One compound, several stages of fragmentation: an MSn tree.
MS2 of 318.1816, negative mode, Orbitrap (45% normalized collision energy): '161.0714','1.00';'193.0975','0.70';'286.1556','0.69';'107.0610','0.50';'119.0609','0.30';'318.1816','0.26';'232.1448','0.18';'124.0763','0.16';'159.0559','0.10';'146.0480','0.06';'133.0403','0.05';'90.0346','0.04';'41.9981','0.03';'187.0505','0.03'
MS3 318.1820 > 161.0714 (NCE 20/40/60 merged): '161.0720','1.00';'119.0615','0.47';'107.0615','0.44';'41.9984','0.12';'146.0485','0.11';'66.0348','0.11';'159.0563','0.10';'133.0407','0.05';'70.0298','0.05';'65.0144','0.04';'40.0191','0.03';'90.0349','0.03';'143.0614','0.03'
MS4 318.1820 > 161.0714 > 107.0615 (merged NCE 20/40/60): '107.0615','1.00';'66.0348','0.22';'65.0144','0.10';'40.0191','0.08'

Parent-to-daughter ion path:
C17H24N3O3- -(C8H15NO2)-> C9H9N2O- -(C3H2O)-> C6H7N2-
adduct: [M-H]-
formula: C17H25N3O3
smiles: COC(C)C(=O)Nc1cccc(NC(=O)CCC2CCNC2)c1
